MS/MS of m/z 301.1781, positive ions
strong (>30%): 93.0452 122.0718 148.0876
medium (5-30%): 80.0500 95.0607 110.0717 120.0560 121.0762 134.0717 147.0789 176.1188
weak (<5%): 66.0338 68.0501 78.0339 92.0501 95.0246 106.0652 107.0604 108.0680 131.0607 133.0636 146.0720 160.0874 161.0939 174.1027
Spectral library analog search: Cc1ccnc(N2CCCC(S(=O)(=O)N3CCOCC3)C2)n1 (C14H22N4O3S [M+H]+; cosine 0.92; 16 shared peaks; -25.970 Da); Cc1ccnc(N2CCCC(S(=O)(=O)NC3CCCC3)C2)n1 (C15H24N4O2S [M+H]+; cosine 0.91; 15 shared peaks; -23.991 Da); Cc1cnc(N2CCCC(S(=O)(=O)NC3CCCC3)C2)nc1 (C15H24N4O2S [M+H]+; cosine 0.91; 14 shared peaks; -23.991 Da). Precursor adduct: [M+H]+. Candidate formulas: C7H22ClFN10 (+2.3 ppm), C15H20N6O (+3.2 ppm), C10H26FN4O3P (-6.1 ppm), C11H26ClFN4O2 (-6.7 ppm), C17H29ClS (+9.9 ppm); 22 CHNOPSFCl formulas within 10 ppm. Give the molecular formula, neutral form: C15H20N6O. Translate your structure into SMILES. CNC(=O)c1ccn(C2CCCN(c3nccc(C)n3)C2)n1. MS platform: Bruker timsTOF Pro 2. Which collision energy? 60 eV. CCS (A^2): 166.0.
